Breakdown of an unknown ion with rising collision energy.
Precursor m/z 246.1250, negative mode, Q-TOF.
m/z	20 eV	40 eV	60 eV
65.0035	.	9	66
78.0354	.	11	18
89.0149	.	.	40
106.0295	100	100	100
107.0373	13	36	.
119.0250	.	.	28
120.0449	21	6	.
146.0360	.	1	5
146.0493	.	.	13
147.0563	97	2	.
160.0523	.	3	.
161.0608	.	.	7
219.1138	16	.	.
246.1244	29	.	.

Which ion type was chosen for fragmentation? [M-H]-. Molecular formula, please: C13H17N3O2. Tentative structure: Cc1cc(C(=O)NCC(C)C)c2c(C)noc2n1.
